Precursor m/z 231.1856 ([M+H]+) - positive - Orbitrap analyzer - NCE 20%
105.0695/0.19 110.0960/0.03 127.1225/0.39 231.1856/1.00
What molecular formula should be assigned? C15H22N2. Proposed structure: CC(NC1CN2CCC1CC2)c1ccccc1.
